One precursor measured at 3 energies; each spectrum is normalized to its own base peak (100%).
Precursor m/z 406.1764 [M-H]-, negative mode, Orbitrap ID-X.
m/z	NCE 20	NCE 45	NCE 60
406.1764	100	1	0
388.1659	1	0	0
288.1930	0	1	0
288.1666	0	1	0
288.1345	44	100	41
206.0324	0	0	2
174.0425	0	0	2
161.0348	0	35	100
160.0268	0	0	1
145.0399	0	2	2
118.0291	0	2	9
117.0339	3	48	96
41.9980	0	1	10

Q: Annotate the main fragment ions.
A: 288.1345 C15H18N3O3-, 117.0339 C8H5O-
Q: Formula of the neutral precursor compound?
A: C23H25N3O4
Q: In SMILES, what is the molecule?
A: c1ccc(C(=O)NCCCN2CCOCC2)c(NC(=O)c2cc3ccccc3o2)c1
Q: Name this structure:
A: N-(2-{[3-(morpholin-4-yl)propyl]carbamoyl}phenyl)-1-benzofuran-2-carboxamide
